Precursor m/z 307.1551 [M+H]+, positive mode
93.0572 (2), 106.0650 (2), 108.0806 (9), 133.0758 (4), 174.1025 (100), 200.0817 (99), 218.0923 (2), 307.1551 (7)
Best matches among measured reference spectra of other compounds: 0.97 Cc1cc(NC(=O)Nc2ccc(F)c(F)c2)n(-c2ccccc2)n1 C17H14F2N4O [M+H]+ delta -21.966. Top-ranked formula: C18H18N4O. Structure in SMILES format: Cc1ccc(NC(=O)Nc2cc(C)nn2-c2ccccc2)cc1. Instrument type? Orbitrap ID-X. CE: 30% (normalized).
